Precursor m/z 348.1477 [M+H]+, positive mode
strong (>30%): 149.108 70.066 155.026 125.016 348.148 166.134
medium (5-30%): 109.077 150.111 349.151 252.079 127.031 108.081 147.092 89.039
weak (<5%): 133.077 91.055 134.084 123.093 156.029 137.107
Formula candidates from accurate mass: C10H24Cl2FN7O (+0.2 ppm), C18H22ClN3O2 (+1.1 ppm), C16H21N5O2S (-3.4 ppm), C10H23F2N5O4S (-10.0 ppm); 63 CHNOPSFCl formulas within 10 ppm. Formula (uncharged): C18H22ClN3O2. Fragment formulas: 166.134 C9H16N3+; 155.026 C8H8ClO+; 149.108 C9H13N2+; 125.016 C7H6Cl+; 70.066 C4H8N+. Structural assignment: COc1cccc(Cl)c1CC(=O)N1CCCC1c1cnn(C)c1C. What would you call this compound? 2-(2-chloro-6-methoxyphenyl)-1-[2-(1,5-dimethyl-1H-pyrazol-4-yl)pyrrolidin-1-yl]ethan-1-one. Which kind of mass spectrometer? Bruker timsTOF Pro 2. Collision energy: stepped 20/40/60 eV. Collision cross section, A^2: 179.1.
